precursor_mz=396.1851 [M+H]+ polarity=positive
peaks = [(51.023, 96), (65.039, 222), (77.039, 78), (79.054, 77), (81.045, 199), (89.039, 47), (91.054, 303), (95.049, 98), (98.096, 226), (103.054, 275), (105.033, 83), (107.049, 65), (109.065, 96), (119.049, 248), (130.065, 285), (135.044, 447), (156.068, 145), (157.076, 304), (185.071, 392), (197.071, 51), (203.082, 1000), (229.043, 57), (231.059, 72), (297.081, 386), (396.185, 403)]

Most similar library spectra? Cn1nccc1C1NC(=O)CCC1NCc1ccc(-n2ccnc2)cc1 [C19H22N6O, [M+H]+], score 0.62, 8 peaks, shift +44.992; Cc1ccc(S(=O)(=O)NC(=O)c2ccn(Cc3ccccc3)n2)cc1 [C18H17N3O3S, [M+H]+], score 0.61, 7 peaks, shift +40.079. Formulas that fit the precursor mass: C13H26F5N5OS (0.0 ppm), C11H29ClF2N7O2P (+0.3 ppm), C21H25N5OS (-0.4 ppm), C19H27FN3O3P (+1.1 ppm), C23H26ClN3O (+3.5 ppm); 44 CHNOPSFCl formulas within 5 ppm. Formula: C21H25N5OS. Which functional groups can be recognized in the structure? amide; tertiary amine; benzene ring; piperidine; imidazole; thiazole. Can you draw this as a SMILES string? CC1CCCN(Cc2csc(NC(=O)c3cccc(Cn4ccnc4)c3)n2)C1. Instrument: Orbitrap ID-X, MSn scans merged into one pseudo-MS2. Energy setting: NCE 20/40/45/60 merged.
